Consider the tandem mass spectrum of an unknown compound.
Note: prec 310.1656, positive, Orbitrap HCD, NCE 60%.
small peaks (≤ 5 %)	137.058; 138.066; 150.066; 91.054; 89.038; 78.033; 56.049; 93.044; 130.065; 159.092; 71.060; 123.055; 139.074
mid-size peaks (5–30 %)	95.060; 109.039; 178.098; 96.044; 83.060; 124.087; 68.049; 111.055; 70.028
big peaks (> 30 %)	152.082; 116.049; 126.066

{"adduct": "[M+H]+", "formula": "C17H19N5O", "groups": "methoxy; tertiary amine; aniline nitrogen; nitrile; benzene ring; piperazine; pyrimidine", "smiles": "COc1ccnc(N2CCN(Cc3ccc(C#N)cc3)CC2)n1"}
